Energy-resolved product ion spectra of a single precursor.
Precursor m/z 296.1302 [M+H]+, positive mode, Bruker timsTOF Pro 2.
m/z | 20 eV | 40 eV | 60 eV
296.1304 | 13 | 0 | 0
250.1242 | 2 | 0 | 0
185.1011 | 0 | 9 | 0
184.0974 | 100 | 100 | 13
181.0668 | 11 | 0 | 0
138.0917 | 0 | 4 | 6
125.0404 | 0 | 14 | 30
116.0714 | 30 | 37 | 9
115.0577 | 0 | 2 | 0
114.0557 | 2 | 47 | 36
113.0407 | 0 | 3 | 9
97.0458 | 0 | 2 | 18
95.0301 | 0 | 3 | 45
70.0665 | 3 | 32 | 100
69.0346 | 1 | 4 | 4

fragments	181.0668 C10H10FO2+; 125.0404 C7H6FO+; 116.0714 C5H10NO2+; 114.0557 C5H8NO2+; 97.0458 C6H6F+; 95.0301 C6H4F+; 70.0665 C4H8N+
formula	C15H18FNO4
smiles	O=C(O)C1CCCN1C(=O)CCCOc1cccc(F)c1
